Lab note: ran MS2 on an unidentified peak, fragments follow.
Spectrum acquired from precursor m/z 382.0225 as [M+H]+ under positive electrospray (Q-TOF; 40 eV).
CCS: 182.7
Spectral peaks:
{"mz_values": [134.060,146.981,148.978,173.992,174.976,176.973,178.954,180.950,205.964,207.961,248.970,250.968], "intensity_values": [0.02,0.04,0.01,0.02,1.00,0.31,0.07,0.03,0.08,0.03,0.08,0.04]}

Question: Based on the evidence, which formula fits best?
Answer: C16H10ClF2N3O2S
Question: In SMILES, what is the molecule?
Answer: N(C(=O)c1cc(F)c(F)cc1Cl)c1nc(-c2cccc(OC)c2)ns1
